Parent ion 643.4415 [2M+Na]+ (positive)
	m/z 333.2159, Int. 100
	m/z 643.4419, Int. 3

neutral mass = 310.2256
formula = C17H30N2O3
precursor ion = C34H60N4NaO6+
rdbe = 4
instrument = Bruker timsTOF Pro 2
collision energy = 20 eV
ccs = 251.8
